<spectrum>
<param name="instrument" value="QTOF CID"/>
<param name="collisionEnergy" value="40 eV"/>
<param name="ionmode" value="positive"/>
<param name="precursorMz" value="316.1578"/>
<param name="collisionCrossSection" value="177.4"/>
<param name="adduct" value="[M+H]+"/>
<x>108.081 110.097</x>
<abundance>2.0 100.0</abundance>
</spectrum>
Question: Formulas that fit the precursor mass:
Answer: C15H25NO4S (+0.3 ppm), C10H26ClN5O2S (+3.0 ppm), C16H18FN5O (+3.1 ppm), C12H23F2NO6 (+3.7 ppm), C19H17N5 (+6.8 ppm); 32 CHNOPSFCl formulas within 10 ppm
Question: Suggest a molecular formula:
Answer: C16H18FN5O
Question: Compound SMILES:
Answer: C12(C(=O)Nc3ccn(-c4ccc(F)cn4)n3)CCCN1CCC2
